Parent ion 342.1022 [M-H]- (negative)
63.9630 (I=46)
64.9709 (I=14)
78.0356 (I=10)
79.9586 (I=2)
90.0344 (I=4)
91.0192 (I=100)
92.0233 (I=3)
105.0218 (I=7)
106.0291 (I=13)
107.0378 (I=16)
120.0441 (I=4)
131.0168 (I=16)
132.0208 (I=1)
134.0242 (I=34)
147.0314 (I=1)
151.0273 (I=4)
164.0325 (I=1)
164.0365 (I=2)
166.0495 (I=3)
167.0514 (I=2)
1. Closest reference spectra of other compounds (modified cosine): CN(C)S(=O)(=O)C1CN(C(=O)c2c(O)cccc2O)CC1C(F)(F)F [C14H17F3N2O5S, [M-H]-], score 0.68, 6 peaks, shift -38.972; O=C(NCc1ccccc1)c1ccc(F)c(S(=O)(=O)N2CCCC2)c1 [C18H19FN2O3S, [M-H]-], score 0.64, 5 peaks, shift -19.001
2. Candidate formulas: C11H17F4N5OS (+1.4 ppm), C15H21NO6S (+1.5 ppm), C24H13N3 (-4.3 ppm), C11H23ClN3O5P (+9.0 ppm); 70 CHNOPSFCl formulas within 10 ppm
3. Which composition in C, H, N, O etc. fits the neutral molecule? C15H21NO6S
4. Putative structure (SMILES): C(=O)(OC)c1cccc(O)c1NS(=O)(=O)CC(OCC)C1CC1
5. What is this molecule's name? methyl 2-(2-cyclopropyl-2-ethoxyethanesulfonamido)-3-hydroxybenzoate
6. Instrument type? Bruker timsTOF Pro 2
7. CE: 60 eV
8. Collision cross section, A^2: 174.4
